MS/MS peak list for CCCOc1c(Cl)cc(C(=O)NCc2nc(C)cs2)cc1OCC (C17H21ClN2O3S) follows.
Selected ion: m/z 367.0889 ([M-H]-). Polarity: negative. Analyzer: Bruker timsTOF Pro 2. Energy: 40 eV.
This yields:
170.015 ... 100
98.007 ... 33 (C4H4NS-)
198.010 ... 9
126.997 ... 7
141.984 ... 7
280.112 ... 6
199.006 ... 5
140.978 ... 4
198.015 ... 3
140.975 ... 2
